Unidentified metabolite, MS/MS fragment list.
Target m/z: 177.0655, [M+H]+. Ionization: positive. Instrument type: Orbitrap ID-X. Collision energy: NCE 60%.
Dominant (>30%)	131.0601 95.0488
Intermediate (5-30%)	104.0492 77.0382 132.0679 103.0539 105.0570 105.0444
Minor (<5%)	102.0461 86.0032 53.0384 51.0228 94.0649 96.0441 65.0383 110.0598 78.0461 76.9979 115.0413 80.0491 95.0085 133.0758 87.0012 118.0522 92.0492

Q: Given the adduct [M+H]+, what is the neutral mass? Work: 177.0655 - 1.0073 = 176.0582 Da.
Searched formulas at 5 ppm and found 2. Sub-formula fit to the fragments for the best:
C9H8N2O2 -2.0 ppm, 97%
C4H9ClN6 +2.8 ppm, 2%
Second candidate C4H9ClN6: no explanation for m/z 131.0601. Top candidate C9H8N2O2: C8H7N2+.
The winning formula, C9H8N2O2, shows a -2.0 ppm deviation and RDBE 7.
Consistent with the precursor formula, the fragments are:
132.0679 C8H8N2+, loss of CHO2
131.0601 C8H7N2+, loss of formic acid (or H2O + CO) (CH2O2)
77.0382 C6H5+, loss of C3H4N2O2; phenyl
Answer: 2-(1H-indazol-6-yl)acetic acid; C9H8N2O2; c1cc(CC(=O)O)cc2[nH]ncc12
